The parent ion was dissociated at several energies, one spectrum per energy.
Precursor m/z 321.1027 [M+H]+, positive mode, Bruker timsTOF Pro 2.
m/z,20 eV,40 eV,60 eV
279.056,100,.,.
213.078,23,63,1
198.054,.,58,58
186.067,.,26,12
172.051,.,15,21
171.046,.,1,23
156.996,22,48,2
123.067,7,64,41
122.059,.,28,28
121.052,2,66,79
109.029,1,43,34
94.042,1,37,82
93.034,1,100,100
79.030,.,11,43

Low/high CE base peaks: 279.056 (C11H11N4O3S+) / 93.034 (C6H5O+).
FRAGMENTS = 279.056 C11H11N4O3S+; 156.996 C6H5O3S+; 123.067 C5H7N4+; 121.052 C5H5N4+; 94.042 C4H4N3+; 93.034 C6H5O+; 79.030 C4H3N2+
FORMULA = C14H16N4O3S
SMILES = CC(C)Oc1ccc(S(=O)(=O)Nc2nn(C)cc2C#N)cc1
